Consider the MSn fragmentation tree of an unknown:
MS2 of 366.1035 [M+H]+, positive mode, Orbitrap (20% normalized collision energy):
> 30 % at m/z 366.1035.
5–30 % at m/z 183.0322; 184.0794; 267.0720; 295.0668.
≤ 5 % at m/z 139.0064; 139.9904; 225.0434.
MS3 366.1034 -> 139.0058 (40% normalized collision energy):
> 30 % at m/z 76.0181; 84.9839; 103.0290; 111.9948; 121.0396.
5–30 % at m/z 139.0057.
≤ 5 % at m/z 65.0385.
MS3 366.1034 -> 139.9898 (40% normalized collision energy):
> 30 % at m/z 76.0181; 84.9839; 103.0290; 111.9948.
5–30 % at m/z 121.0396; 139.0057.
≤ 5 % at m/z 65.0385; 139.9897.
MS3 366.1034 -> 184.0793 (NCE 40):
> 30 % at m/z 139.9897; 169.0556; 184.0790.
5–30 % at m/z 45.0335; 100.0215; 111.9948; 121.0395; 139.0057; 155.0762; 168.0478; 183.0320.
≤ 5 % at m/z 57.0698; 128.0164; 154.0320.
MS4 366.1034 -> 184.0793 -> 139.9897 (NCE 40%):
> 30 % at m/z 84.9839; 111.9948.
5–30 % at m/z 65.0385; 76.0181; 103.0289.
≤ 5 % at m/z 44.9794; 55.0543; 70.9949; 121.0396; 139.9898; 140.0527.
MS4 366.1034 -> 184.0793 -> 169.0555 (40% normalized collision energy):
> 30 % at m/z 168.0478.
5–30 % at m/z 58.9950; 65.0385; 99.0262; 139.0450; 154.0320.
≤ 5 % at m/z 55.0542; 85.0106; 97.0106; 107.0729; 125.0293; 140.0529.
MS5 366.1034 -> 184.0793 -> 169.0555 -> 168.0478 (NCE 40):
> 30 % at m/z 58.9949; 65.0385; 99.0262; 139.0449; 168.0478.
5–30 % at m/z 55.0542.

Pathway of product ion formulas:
C17H21ClN3O2S+ -(C11H17NO2S)-> C6H4ClN2+
C17H21ClN3O2S+ -(C11H18N2OS)-> C6H3ClNO+
C17H21ClN3O2S+ -(C8H7ClN2O)-> C9H14NOS+ -(CH3)-> C8H11NOS+ -(H)-> C8H10NOS+
Molecular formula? C17H20ClN3O2S
Which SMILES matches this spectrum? CC(C)(C)c1csc(C2CN(C(=O)c3ccncc3Cl)CCO2)n1
